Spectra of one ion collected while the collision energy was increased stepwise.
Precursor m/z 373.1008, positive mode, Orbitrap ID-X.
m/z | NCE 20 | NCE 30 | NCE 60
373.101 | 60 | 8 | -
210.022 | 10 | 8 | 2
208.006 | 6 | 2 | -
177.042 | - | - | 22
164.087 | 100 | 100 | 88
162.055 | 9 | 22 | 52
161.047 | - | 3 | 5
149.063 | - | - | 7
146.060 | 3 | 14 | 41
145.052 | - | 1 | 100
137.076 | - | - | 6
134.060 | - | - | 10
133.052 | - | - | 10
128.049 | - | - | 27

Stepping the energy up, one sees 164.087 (C10H11FN+) lose its lead to 145.052 (C9H7NO+).
Which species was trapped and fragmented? [M+H]+
Peak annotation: 164.087 C10H11FN+; 146.060 C9H8NO+; 145.052 C9H7NO+; 128.049 C9H6N+
Which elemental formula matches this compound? C19H17FN2O3S
Structure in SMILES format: Cc1cc(F)cc2c1CN(S(=O)(=O)c1ccc3[nH]c(=O)ccc3c1)CC2
